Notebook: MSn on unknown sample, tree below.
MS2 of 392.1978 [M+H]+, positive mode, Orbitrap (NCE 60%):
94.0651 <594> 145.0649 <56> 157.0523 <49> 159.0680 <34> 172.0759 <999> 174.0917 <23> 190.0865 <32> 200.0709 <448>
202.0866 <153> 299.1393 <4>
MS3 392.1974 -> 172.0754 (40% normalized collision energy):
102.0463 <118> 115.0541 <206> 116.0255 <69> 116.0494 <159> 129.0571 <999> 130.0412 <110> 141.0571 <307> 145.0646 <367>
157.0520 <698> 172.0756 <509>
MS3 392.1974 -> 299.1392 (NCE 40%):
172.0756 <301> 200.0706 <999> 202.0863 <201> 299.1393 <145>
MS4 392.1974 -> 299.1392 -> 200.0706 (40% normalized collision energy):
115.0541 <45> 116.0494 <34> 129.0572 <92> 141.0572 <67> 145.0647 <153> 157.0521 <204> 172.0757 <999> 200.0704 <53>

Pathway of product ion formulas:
C23H26N3O3+ -(C12H16N2O2)-> C11H10NO+
C23H26N3O3+ -(C6H7N)-> C17H19N2O3+ -(C5H9NO)-> C12H10NO2+
- Predicted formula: C23H25N3O3
- Proposed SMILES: COc1ccc2cc(C(=O)N3CCC(O)(Cc4ccncc4)CC3)c(C)nc2c1
